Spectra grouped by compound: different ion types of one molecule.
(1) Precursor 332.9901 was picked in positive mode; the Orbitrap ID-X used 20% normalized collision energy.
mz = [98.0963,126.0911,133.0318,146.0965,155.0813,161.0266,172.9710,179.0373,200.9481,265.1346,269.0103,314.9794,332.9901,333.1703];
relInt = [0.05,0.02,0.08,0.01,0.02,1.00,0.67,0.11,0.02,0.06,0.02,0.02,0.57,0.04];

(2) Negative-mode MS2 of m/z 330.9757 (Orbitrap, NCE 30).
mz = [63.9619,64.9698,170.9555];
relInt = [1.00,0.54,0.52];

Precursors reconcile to 331.9828 from 332.9901 as [M+H]+; 331.9830 from 330.9757 as [M-H]-.
Top-ranked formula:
C11H13BrN2O3S
Can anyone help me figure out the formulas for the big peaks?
from the [M+H]+ precursor, 172.9710 C5H6BrN2+; 161.0266 C6H9O3S+; 133.0318 C5H9O2S+
SMILES:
O=C(CC1CCS(=O)(=O)C1)Nc1ccc(Br)cn1
